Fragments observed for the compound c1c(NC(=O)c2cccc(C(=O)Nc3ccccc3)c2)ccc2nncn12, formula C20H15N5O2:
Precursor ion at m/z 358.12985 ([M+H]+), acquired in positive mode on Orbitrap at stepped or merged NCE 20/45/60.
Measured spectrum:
81.04464 13
108.05553 38
136.05051 16
161.04571 10
170.06001 56
191.06034 11
210.06631 14
224.07074 18
237.07727 21
265.07207 52
283.08281 35
358.12940 100
